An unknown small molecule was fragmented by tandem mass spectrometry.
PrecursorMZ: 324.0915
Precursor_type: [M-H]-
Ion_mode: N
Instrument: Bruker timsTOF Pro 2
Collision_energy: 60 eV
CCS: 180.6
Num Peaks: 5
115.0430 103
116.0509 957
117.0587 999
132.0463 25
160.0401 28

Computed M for [M-H]-: 324.0915 + 1.0073 = 325.0988
Elemental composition C15H19NO5S (+1.2 ppm, RDBE 7), picked from 58 formulas within 10 ppm.
Fragment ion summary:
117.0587 C8H7N-, loss of C7H11O5S
116.0509 C8H6N-, loss of C7H12O5S
115.0430 C8H5N-, loss of C7H13O5S
Observed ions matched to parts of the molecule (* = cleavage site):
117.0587 *c1ccc2c(c1)CCN2*
116.0509 *c1ccc2c(c1)CCN2*
115.0430 *c1ccc2c(c1)CCN2*
Result: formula C15H19NO5S, SMILES COC1(CS(=O)(=O)N2CCc3cc(C(=O)O)ccc32)CCC1
